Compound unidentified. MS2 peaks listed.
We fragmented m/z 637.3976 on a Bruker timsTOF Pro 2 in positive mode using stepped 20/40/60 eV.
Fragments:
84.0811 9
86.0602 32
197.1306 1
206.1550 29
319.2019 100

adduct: [2M+H]+
formula: C18H26N2O3
groups: amide; secondary amine; benzene ring; piperidine; morpholine
smiles: Cc1cccc(C)c1OC1CCN(C(=O)C2COCCN2)CC1
